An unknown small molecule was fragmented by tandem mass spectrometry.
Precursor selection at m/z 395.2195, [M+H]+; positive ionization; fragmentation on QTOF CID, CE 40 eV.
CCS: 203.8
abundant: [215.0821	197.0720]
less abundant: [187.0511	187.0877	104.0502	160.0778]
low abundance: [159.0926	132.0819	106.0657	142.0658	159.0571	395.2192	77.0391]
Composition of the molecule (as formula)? C21H26N6O2. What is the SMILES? CCOc1cn(-c2ccccc2)nc1C(=O)N1CCC(c2n[nH]c(CC)n2)CC1.
